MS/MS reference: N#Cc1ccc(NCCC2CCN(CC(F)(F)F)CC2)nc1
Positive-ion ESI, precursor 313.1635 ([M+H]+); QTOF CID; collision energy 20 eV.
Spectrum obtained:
strong (>30%): 194.1158 [C9H15F3N+] 313.1643 [C15H20F3N4+]
medium (5-30%): 214.1348 [C13H16N3+] 132.0563 [C7H6N3+]
weak (<5%): 112.0373 [C3H5F3N+]
CCS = 174.5
